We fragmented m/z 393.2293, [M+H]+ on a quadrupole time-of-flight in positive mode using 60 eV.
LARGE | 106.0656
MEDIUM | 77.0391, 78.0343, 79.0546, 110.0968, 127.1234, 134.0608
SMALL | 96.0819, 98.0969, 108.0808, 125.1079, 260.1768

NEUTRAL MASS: 392.2212
PRECURSOR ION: C23H29N4O2+
FRAGMENTS: 134.0608 C8H8NO+, 127.1234 C7H15N2+, 110.0968 C7H12N+, 106.0656 C7H8N+, 78.0343 C5H4N+
FORMULA: C23H28N4O2
RDBE: 12
GROUPS: amide, pyridine, piperidine, pyrrolidine
SMILES: CC(C(=O)N1CC2CCCN(C(=O)C(C)c3cccnc3)C2C1)c1cccnc1
